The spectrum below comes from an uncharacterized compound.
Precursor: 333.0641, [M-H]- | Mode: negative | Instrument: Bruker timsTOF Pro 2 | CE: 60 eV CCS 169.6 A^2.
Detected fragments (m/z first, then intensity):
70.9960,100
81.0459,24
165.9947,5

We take [M-H]-, so the intact neutral weighs 333.0641 + 1.0073 = 334.0714 Da.
Formula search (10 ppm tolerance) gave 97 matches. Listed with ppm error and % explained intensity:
C8H19ClN4O6S 0.0 ppm, 100%
C12H13F3N4O2S +0.7 ppm, 100%
C10H10N10O2S +1.5 ppm, 100%
C11H12F2N4O6 -3.3 ppm, 100%
C12H13F3N4O2S and C10H10N10O2S tie on the fragments. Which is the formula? C12H13F3N4O2S (+0.7 ppm, RDBE 7).
Fragment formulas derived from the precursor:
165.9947 C5H3F3NS-, loss of C7H9N3O2
81.0459 C4H5N2-, loss of C8H7F3N2O2S
Interpreted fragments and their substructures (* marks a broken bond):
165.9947 *c1sc(C(F)(F)F)nc1C
81.0459 *c1ccnn1C
Result: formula C12H13F3N4O2S, SMILES Cc1nc(C(F)(F)F)sc1C(=O)NC(CO)c1ccnn1C
